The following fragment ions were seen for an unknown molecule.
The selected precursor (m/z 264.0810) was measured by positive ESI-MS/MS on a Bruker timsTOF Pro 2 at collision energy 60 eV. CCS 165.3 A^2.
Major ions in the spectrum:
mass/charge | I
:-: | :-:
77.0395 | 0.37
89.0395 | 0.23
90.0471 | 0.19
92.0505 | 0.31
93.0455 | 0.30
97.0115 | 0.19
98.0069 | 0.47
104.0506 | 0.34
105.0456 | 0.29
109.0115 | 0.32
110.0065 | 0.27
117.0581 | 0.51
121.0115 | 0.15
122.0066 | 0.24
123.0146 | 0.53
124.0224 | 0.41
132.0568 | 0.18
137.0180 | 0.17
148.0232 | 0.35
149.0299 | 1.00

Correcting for [M+H]+, the parent compound comes out at 264.0810 - 1.0073 = 263.0737 Da.
At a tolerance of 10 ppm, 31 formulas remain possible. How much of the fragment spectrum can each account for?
C9H14FN3O3S -1.0 ppm, 97%
C10H18NO3PS -3.0 ppm, 84%
C12H13N3O2S +3.3 ppm, 100%
C7H14ClN7S +6.6 ppm, 70%
C9H11F2N3O4 +7.5 ppm, 62%
The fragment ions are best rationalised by C12H13N3O2S (delta +3.3 ppm, RDBE 8).
Going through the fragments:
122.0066 C6H4NS+, loss of C6H10N2O2
117.0581 C8H7N+, loss of C4H7N2O2S
110.0065 C5H4NS+, loss of C7H10N2O2
104.0506 C7H6N+, loss of C5H8N2O2S
93.0455 C5H5N2+, loss of C7H9NO2S
92.0505 C6H6N+, loss of C6H8N2O2S
These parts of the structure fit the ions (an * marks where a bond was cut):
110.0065 *C=Cc1ncc(*)s1
Correct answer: s1c(C(=O)O)cnc1C=Cc1ccnn1C(C)C with formula C12H13N3O2S
